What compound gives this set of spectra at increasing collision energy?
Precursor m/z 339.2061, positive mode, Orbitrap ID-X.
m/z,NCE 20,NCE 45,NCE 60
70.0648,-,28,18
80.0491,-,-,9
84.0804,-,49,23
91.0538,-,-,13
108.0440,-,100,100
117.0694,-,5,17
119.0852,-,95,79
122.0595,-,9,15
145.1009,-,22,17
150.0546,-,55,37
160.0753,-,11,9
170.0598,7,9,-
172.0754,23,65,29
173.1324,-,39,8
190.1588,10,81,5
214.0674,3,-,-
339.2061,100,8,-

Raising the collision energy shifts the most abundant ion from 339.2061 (C21H27N2O2+) to 108.0440 (C6H6NO+).
{"adduct": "[M+H]+", "fragments": "190.1588 C13H20N+, 173.1324 C13H17+, 172.0754 C11H10NO+, 150.0546 C8H8NO2+, 145.1009 C11H13+, 122.0595 C7H8NO+, 119.0852 C9H11+, 117.0694 C9H9+", "formula": "C21H26N2O2", "smiles": "c1cc(CC)ccc1C1CCCN(C(=O)CCc2ccc(=O)[nH]c2)C1", "name": "5-{3-[3-(4-ethylphenyl)piperidin-1-yl]-3-oxopropyl}-1,2-dihydropyridin-2-one"}
